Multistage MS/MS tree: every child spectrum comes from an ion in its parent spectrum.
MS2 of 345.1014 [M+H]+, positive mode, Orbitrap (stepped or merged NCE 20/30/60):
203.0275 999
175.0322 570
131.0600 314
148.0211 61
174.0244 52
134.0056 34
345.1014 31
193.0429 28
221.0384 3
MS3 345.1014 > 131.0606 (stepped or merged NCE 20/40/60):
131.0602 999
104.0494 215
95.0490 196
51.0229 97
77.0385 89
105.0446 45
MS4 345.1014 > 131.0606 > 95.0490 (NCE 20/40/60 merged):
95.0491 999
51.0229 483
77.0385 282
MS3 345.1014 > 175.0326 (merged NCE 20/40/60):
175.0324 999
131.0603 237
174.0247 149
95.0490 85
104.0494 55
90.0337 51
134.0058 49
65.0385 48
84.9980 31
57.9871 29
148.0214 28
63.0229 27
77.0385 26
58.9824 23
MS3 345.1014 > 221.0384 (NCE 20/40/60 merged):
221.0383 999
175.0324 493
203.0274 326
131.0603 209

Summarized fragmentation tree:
C16H17N4O3S+ -(C8H10N2O3S)-> C8H7N2+
C16H17N4O3S+ -(C7H10N2O3)-> C9H7N2S+
What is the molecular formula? C16H16N4O3S. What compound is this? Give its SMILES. CCN(C(=O)c1cccc(Nc2nccs2)c1)C1CC(=O)NC1=O.
